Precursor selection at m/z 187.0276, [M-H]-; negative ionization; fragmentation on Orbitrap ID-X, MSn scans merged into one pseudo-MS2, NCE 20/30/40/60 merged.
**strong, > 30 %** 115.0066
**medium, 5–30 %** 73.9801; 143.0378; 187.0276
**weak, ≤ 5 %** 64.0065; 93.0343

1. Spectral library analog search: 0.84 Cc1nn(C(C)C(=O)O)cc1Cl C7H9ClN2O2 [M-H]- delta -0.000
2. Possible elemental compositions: C6H9N2O3P (-1.1 ppm), C5H5FN4O3 (+1.6 ppm), C7H9ClN2O2 (-2.0 ppm)
3. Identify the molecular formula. C7H9ClN2O2
4. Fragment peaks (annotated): 143.0378 C6H8ClN2-; 115.0066 C4H4ClN2-
5. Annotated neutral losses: CO2 (carbon dioxide) to 143.0378
6. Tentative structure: Cc1c(Cl)cnn1C(C)C(=O)O
